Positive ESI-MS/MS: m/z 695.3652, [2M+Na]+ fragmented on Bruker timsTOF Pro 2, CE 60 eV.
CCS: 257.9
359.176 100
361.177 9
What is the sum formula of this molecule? C18H28N2O2S.
